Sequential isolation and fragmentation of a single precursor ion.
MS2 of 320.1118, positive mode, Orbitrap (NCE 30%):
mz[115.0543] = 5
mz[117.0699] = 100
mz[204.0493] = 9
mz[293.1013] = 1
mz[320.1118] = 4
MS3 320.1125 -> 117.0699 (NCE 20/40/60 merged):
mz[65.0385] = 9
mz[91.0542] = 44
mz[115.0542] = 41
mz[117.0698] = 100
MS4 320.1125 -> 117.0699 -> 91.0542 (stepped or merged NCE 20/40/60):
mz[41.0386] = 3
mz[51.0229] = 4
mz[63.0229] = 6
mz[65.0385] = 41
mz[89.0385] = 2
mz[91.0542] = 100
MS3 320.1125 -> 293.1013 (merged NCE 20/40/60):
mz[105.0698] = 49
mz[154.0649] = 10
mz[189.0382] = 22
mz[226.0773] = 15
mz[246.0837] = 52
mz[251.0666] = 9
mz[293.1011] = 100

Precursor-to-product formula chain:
C15H13F3N5+ -(C6H4F3N5)-> C9H9+ -(C2H2)-> C7H7+
C15H13F3N5+ -(CHN)-> C14H12F3N4+
ADDUCT: [M+H]+
FORMULA: C15H12F3N5
SMILES: FC(F)(F)c1cc(NCC2Cc3ccccc32)n2ncnc2n1
NAME: N-({bicyclo[4.2.0]octa-1,3,5-trien-7-yl}methyl)-5-(trifluoromethyl)-[1,2,4]triazolo[1,5-a]pyrimidin-7-amine
